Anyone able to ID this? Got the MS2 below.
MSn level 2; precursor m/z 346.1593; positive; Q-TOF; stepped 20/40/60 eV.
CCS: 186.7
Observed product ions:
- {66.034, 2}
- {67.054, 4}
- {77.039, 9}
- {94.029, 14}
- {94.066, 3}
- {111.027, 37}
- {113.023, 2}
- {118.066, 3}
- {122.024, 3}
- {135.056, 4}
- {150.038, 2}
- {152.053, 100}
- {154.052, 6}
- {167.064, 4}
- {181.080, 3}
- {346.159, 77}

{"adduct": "[M+H]+", "neutral_mass": "345.1511", "precursor_ion": "C18H24N3O2S+", "fragments": "154.052 C10H6N2+, 152.053 C8H10NS+, 135.056 C7H7N2O+, 111.027 C6H7S+, 94.029 C5H4NO+", "formula": "C18H23N3O2S", "rdbe": "9", "groups": "amide; pyridine; thiazole", "smiles": "Cc1nc2c(s1)C(N(C)C(=O)c1cccc(OC(C)C)n1)CCC2"}
